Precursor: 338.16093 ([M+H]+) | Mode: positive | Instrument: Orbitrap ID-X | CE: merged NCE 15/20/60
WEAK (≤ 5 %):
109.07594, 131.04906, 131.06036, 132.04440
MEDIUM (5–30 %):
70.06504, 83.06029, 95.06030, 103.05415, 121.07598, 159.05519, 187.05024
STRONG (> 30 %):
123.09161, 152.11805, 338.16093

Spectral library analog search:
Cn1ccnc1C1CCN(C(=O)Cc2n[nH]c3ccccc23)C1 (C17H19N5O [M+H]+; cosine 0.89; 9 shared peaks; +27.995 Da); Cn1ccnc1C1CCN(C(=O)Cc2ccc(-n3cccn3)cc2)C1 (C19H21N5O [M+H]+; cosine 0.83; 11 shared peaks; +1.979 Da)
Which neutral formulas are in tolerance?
C14H24FNO7 (-0.1 ppm), C10H20F5N5O2 (-0.2 ppm), C18H19N5O2 (-0.7 ppm), C13H20ClN9 (+1.9 ppm), C13H22F3N5S (-3.4 ppm); 18 CHNOPSFCl formulas within 5 ppm
What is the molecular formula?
C18H19N5O2
Peak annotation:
187.05024 C10H7N2O2+, 159.05519 C9H7N2O+, 152.11805 C8H14N3+, 123.09161 C7H11N2+, 121.07598 C7H9N2+, 95.06030 C5H7N2+, 83.06029 C4H7N2+, 70.06504 C4H8N+
What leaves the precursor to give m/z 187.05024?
C8H13N3
Top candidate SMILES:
Cn1ccnc1C1CCN(C(=O)Cc2n[nH]c(=O)c3ccccc23)C1
